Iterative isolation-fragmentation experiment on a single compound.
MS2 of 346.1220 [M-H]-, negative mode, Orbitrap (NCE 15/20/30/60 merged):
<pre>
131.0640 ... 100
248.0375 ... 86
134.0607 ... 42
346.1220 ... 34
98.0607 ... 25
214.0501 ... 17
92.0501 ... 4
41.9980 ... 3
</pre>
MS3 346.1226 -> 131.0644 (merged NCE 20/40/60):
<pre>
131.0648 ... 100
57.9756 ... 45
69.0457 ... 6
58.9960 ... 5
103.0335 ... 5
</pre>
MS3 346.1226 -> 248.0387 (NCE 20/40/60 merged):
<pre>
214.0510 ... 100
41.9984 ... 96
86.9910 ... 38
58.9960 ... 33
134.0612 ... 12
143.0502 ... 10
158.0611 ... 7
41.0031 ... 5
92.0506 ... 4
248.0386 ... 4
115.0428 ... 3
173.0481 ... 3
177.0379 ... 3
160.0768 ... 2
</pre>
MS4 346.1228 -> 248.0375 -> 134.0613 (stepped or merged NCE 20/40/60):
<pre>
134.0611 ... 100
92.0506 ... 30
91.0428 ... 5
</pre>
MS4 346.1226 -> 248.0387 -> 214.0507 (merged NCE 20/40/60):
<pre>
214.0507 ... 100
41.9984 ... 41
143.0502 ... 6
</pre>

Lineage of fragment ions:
C17H20N3O3S- -(C12H9NO3)-> C5H11N2S-
C17H20N3O3S- -(C5H10N2)-> C12H10NO3S- -(C4H2O2S)-> C8H8NO-
C17H20N3O3S- -(C5H10N2)-> C12H10NO3S- -(H2S)-> C12H8NO3-
- Proposed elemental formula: C17H21N3O3S
- Molecular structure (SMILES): CCN=C1SC(CC(=O)Nc2ccc(C(C)=O)cc2)C(=O)N1CC
